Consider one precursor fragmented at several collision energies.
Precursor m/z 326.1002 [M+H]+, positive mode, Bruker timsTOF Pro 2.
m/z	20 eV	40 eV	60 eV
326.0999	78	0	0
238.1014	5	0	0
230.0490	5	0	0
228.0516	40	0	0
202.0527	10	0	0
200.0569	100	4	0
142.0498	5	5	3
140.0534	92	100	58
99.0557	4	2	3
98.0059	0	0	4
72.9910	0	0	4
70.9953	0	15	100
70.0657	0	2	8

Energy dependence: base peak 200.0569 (C9H14NS2+) at low CE -> 70.9953 (C3H3S+) at high CE.
1. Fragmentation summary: 228.0516 C10H14NOS2+; 200.0569 C9H14NS2+; 140.0534 C7H10NS+; 70.9953 C3H3S+
2. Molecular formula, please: C14H19N3O2S2
3. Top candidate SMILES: Cc1cc(NC(=O)C(C)SCc2csc(C(C)C)n2)on1
